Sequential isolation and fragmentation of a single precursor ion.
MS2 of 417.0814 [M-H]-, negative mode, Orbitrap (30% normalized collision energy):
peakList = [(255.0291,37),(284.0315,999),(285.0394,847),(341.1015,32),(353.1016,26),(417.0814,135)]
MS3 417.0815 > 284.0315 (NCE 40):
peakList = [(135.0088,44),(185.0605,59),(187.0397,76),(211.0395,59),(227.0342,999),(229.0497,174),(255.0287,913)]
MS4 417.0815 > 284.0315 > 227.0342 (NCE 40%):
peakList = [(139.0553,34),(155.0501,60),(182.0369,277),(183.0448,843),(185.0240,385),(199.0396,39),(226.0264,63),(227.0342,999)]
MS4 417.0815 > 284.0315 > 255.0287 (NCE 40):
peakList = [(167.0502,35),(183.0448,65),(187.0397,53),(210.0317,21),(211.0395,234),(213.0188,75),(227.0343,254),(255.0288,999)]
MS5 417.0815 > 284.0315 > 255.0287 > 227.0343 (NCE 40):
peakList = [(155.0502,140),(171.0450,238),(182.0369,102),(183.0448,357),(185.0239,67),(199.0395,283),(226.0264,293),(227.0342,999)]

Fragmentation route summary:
C20H17O10- -(C5H9O4)-> C15H8O6- -(CHO)-> C14H7O5- -(CO)-> C13H7O4-
- Determine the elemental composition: C20H18O10
- What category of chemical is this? Flavonoid glycosides
- NP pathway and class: Shikimates and Phenylpropanoids / Flavonoids / Flavonols
- What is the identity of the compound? Juglanin
- Suggested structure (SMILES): O=c1c(OC2OC(CO)C(O)C2O)c(-c2ccc(O)cc2)oc2cc(O)cc(O)c12
- Reported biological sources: Rosa gallica, Polygonum aviculare, Phlebodium decumanum, Rosa rugosa and 23 more
